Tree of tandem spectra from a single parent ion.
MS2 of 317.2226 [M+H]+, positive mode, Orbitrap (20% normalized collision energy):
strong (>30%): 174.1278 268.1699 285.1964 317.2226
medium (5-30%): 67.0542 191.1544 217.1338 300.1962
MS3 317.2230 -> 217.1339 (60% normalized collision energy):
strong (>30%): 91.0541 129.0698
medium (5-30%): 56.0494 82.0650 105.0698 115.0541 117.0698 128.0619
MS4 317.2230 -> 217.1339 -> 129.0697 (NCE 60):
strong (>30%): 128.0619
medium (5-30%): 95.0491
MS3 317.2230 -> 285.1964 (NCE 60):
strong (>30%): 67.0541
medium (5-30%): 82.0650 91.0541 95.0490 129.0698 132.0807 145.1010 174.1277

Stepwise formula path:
C19H29N2O2+ -(C6H12O)-> C13H17N2O+ -(C3H8N2O)-> C10H9+
C19H29N2O2+ -(CH4O)-> C18H25N2O+
Molecular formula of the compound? C19H28N2O2. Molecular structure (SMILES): c1ccc(C2(CN)CCN(C(=O)C3CCCC3OC)CC2)cc1.
